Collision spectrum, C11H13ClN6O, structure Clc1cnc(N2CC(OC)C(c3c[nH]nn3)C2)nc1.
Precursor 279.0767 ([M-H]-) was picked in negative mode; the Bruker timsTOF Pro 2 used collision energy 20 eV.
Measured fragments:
Dominant, > 30 %: 279.0768, 247.0506. Intermediate, 5–30 %: 219.0444, 192.0337. Minor, ≤ 5 %: 220.0383, 211.0731, 205.0290, 128.0014.
